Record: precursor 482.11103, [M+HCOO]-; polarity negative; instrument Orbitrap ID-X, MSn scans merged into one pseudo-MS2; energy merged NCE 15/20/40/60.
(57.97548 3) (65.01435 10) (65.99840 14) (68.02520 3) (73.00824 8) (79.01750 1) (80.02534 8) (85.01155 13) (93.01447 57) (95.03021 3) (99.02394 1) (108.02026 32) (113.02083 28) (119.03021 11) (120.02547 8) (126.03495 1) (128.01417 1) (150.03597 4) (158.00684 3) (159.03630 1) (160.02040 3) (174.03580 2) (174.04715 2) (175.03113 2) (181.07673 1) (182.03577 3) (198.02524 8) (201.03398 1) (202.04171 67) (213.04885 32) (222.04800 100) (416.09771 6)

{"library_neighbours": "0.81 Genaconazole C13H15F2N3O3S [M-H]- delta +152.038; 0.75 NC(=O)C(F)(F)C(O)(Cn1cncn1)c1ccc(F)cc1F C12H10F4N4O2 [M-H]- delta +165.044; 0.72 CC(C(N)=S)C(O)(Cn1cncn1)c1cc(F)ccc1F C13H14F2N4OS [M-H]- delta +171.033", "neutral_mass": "437.1122", "candidate_formulas": "C22H17F2N5OS (+1.5 ppm), C16H25ClN3O7P (+2.2 ppm), C19H16ClN9O2 (+2.9 ppm), C23H20ClN3O4 (-3.2 ppm), C14H21F6N5S2 (-3.3 ppm); 124 CHNOPSFCl formulas within 5 ppm", "formula": "C22H17F2N5OS", "name": "Ravuconazole", "smiles": "CC(c1nc(-c2ccc(C#N)cc2)cs1)C(O)(Cn1cncn1)c1ccc(F)cc1F"}
